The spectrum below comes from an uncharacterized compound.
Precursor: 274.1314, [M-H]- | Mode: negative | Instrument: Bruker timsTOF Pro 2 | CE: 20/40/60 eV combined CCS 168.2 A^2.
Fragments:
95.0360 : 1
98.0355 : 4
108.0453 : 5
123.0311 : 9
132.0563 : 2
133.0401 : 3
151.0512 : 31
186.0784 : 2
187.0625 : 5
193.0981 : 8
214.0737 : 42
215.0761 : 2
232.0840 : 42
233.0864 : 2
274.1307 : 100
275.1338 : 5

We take [M-H]-, so the intact neutral weighs 274.1314 + 1.0073 = 275.1387 Da.
Only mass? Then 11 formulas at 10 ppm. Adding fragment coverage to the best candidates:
C13H17N5O2 +1.6 ppm, 95%
C11H22N3O3P -4.4 ppm, 91%
C8H18ClN9 +4.8 ppm, 91%
The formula C13H17N5O2 best accounts for the observed fragments, at +1.6 ppm and RDBE 8.
Consistent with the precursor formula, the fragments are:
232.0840 C10H10N5O2-, loss of propene (C3H6)
214.0737 C10H8N5O-, loss of C3H8O
193.0981 C10H13N2O2-, loss of C3H3N3
187.0625 C9H7N4O-, loss of C4H9NO
151.0512 C7H7N2O2-, loss of C6H9N3
123.0311 C4H3N4O-, loss of C9H13NO
108.0453 C6H6NO-, loss of C7H10N4O
Parts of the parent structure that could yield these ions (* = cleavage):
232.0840 *Oc1nc(C)ccc1C(=O)NCc1nnc[nH]1
214.0737 *c1nc(C)ccc1C(=O)NCc1nnc[nH]1
193.0981 *NC(=O)c1ccc(C)nc1OCCC
151.0512 *NC(=O)c1ccc(C)nc1O*
The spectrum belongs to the C13H17N5O2 compound CCCOc1nc(C)ccc1C(=O)NCc1nnc[nH]1.
